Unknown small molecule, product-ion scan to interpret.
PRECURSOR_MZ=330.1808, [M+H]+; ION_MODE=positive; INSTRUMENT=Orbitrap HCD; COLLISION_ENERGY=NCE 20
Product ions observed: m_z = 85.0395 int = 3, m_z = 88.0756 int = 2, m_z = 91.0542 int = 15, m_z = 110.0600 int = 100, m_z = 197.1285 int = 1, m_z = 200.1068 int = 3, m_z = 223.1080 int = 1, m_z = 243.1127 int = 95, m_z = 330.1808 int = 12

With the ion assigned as [M+H]+, the free molecule has mass 330.1808 - 1.0073 = 329.1735.
Within 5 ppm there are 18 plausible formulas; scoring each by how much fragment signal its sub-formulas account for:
C18H23N3O3 -1.3 ppm, 100%
C13H24ClN7O +1.3 ppm, 97%
C12H24N7O2P +1.9 ppm, 99%
C11H23N9OS -3.4 ppm, 98%
C11H20FN9O2 +3.4 ppm, 99%
Assigned: C18H23N3O3; ppm error -1.3; rings + double bonds 9.
Fragments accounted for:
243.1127 C14H15N2O2+, loss of morpholine (C4H9NO)
110.0600 C6H8NO+, loss of C12H16N2O2
91.0542 C7H7+, loss of C11H17N3O3; benzyl/tropylium
Rough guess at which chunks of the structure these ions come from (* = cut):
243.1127 *C(CNC(=O)NCc1ccccc1)c1ccco1
110.0600 *NCC(*)c1ccco1
91.0542 *Cc1ccccc1
Confirmed: c1ccccc1CNC(=O)NCC(c1ccco1)N1CCOCC1 (C18H23N3O3).
